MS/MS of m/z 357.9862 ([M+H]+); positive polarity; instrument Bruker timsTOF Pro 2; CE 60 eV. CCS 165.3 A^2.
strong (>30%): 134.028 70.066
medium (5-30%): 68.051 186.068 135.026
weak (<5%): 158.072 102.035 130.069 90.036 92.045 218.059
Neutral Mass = 356.9783
Precursor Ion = C12H13BrN3O3S+
Fragments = 158.072 C9H8N3+; 134.028 C4H8NO2S+; 70.066 C4H8N+; 68.051 C4H6N+
Formula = C12H12BrN3O3S
Rdbe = 8
Groups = sulfonamide; benzene ring; aryl bromide
Smiles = n1c(-c2ccccc2Br)noc1CN1CCCS1(=O)=O
